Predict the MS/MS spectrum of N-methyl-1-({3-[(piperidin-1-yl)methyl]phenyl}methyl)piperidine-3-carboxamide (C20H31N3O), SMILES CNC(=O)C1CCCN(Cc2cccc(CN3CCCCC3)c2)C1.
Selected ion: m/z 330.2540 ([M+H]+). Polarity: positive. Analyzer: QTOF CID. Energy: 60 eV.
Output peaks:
77.0395[36], 79.0552[40], 103.0549[32], 105.0705[100], 126.0922[7]
Collision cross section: 179.1
